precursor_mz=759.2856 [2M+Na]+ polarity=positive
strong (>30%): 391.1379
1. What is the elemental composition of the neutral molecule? C19H20N4O4
2. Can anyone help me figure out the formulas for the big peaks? 391.1379 C19H20N4NaO4+
3. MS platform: Bruker timsTOF Pro 2
4. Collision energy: 20 eV
5. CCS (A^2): 255.4
